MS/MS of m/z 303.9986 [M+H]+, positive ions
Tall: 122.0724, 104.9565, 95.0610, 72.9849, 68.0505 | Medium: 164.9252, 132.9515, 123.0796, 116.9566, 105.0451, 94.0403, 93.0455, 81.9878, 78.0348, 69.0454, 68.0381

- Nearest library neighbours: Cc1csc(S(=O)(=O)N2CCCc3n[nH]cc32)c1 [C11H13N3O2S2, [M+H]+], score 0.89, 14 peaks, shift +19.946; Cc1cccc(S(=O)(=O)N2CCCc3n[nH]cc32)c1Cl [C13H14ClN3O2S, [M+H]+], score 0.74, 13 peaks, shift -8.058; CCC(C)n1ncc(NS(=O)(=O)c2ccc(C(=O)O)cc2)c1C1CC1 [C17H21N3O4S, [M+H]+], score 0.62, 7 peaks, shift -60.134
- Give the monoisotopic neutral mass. 302.9903
- Which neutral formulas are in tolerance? C10H10ClN3O2S2 (+3.4 ppm), C9H7Cl2N5O3 (-4.2 ppm), C6H6ClF3N5O2P (+4.5 ppm), C9H6ClN3O7 (+6.3 ppm), C7H8ClF2N3O4S (+7.0 ppm); 57 CHNOPSFCl formulas within 10 ppm
- From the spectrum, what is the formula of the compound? C10H10ClN3O2S2
- Determine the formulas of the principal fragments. 122.0724 C6H8N3+; 105.0451 C6H5N2+; 95.0610 C5H7N2+; 78.0348 C5H4N+; 68.0381 C3H4N2+
- Resolved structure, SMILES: O=S(=O)(c1sccc1Cl)N1CCCc2n[nH]cc21
- Instrument: Bruker timsTOF Pro 2
- Which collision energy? 60 eV
- CCS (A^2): 162.5
